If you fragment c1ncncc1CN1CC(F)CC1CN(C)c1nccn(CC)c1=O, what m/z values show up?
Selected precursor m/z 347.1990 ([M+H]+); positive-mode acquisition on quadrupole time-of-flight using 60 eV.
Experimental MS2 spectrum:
Mass	relative abundance	assignment
66.0343	132	C4H4N+
80.0501	80
93.0451	1000	C5H5N2+
124.0510	84	C5H6N3O+
126.0663	68	C5H8N3O+
150.0668	186	C7H8N3O+
153.0900	32
154.0975	29	C7H12N3O+
178.0979	244	C9H12N3O+
194.1095	91	C10H13FN3+
233.1395	40	C12H17N4O+
